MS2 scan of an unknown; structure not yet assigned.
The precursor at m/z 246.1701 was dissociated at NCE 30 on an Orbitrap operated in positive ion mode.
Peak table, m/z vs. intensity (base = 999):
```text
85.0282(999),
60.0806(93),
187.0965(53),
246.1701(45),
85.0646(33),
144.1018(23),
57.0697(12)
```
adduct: [M]+
neutral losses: C3H9N (trimethylamine) to 187.0965
formula: C12H24NO4+
smiles: CCCCC(=O)OC(CC(=O)O)C[N+](C)(C)C
name: Valerylcarnitine
